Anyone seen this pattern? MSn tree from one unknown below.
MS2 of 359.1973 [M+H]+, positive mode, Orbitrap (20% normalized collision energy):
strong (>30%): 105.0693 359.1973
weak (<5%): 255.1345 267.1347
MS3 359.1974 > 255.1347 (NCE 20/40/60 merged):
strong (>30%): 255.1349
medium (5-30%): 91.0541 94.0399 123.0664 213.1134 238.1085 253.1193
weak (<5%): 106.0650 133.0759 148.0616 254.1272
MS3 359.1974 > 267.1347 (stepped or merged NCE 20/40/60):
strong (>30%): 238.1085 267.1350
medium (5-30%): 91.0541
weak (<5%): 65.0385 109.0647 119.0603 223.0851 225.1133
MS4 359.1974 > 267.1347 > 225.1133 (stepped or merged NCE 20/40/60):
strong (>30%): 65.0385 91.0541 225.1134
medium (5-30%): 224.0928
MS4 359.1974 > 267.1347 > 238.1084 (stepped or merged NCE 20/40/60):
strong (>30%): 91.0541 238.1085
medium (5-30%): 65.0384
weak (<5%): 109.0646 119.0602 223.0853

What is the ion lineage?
C21H23N6+ -(C8H8)-> C13H15N6+
C21H23N6+ -(C7H8)-> C14H15N6+ -(CH2N2)-> C13H13N4+
C21H23N6+ -(C7H8)-> C14H15N6+ -(CH3N)-> C13H12N5+
{"formula": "C21H22N6", "smiles": "Cc1ccc(CNc2nc(Nc3ccc(C)cc3)c3cnn(C)c3n2)cc1", "name": "1-methyl-N~6~-(4-methylbenzyl)-N~4~-(4-methylphenyl)-1H-pyrazolo(3,4-d)pyrimidine-4,6-diamine"}
